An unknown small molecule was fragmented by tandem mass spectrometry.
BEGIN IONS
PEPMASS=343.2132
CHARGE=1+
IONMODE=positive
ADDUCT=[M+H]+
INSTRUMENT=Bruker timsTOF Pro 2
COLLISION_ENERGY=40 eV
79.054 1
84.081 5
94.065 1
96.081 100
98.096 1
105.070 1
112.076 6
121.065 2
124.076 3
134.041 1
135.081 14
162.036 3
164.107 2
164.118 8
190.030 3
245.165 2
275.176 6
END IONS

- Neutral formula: C19H26N4O2
- Any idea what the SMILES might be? COc1ccc(CCNC(=O)CN2CCCC2Cn2cccn2)cc1
